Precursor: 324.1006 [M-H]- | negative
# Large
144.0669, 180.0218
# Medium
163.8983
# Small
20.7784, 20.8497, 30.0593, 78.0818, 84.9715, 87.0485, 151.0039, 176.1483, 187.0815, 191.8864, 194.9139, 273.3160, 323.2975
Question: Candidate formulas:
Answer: C14H22ClF2NOS (0.0 ppm), C16H20ClNO4 (-0.6 ppm), C10H21ClN5O3P (+2.5 ppm), C9H16F5N3O4 (+5.5 ppm), C9H19N5O6S (+7.0 ppm); 56 CHNOPSFCl formulas within 10 ppm
Question: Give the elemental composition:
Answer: C16H20ClNO4
Question: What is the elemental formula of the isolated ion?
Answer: C16H19ClNO4-
Question: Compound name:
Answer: 1-(4-chloro-2-methylbenzoyl)-3-(methoxymethyl)piperidine-3-carboxylic acid
Question: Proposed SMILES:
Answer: COCC1(C(=O)O)CCCN(C(=O)c2ccc(Cl)cc2C)C1
Question: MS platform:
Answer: Bruker timsTOF Pro 2
Question: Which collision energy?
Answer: 40 eV
Question: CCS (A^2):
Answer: 187.3
